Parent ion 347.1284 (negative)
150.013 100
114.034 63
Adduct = [M-H]-
Neutral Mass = 348.1353
Formula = C17H21ClN4O2
Fragments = 150.013 C8H5ClN-; 114.034 C8H4N-
Smiles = CC1C(NC(=O)c2cc3cc(Cl)ccc3[nH]2)CCCN1CC(N)=O
Name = N-[1-(carbamoylmethyl)-2-methylpiperidin-3-yl]-5-chloro-1H-indole-2-carboxamide
Instrument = Bruker timsTOF Pro 2
Collision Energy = 60 eV
Ccs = 193.2
